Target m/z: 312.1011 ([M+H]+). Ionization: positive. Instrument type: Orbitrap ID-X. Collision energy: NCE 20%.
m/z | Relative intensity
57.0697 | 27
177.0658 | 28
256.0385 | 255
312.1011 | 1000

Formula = C13H17N3O4S
Precursor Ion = C13H18N3O4S+
Fragments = 256.0385 C9H10N3O4S+
Diagnostic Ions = 57.0697 = butyl cation
Smiles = CC(C)CNS(=O)(=O)c1ccc(-c2nnc(C3CC3)o2)o1
Name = 5-(5-CYCLOPROPYL-1,3,4-OXADIAZOL-2-YL)-N-(2-METHYLPROPYL)FURAN-2-SULFONAMIDE
